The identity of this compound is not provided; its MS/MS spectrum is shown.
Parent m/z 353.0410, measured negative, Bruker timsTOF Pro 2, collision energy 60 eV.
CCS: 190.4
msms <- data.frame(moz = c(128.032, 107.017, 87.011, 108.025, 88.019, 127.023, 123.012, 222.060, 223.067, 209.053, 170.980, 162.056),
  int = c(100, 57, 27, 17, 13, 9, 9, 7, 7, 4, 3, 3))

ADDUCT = [M-H]-
NEUTRAL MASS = 354.0486
PRECURSOR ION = C15H11F2N2O4S-
FRAGMENTS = 170.980 C6H2FNO2S-; 162.056 C9H8NO2-; 128.032 C6H4F2N-; 108.025 C6H3FN-; 88.019 C6H2N-
FORMULA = C15H12F2N2O4S
RDBE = 10
GROUPS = aniline nitrogen, sulfonamide, carbamate, benzene ring, aryl fluoride
SMILES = O=C1OCCN1c1ccc(S(=O)(=O)Nc2ccc(F)cc2F)cc1
